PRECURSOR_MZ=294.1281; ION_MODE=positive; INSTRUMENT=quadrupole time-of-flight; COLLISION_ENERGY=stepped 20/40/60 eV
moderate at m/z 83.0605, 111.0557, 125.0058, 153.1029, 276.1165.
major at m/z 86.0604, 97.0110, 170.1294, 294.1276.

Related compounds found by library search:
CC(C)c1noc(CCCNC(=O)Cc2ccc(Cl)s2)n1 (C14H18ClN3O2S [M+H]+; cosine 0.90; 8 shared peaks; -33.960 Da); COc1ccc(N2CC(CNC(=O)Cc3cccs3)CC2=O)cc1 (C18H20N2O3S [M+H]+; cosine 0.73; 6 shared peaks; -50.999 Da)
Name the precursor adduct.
[M+H]+
Enter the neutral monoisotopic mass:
293.1198
Write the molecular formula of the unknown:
C14H19N3O2S
Major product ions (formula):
170.1294 C8H16N3O+; 97.0110 C5H5S+; 86.0604 C4H8NO+
What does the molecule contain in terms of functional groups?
amide, thiophene
Which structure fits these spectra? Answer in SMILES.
CC(C)c1noc(CCCNC(=O)Cc2cccs2)n1
